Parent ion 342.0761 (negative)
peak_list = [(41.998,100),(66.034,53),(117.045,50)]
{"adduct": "[M+Cl]-", "neutral_mass": "307.1069", "candidate_formulas": "C16H13N5O2 (-0.7 ppm), C13H22FNO2S2 (-2.9 ppm), C15H17NO6 (+3.6 ppm); 20 CHNOPSFCl formulas within 5 ppm", "formula": "C16H13N5O2", "smiles": "Cc1nc(Cn2cccc2C(=O)Nc2cccc(C#N)c2)no1", "instrument": "Orbitrap ID-X", "collision_energy": "NCE 60%"}
